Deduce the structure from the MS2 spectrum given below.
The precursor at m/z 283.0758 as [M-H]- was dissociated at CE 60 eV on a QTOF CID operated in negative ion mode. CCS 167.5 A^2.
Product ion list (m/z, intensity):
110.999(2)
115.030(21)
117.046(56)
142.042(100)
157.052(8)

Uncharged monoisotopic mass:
284.0829
What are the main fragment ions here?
157.052 C8H5N4-, 142.042 C8H4N3-
Interpret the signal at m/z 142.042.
C8H4N3-
Molecular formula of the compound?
C15H13ClN4
Structure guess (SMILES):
Nc1nc(NCc2ccc(Cl)cc2)c2ccccc2n1
Identity:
N4-[(4-chlorophenyl)methyl]quinazoline-2,4-diamine
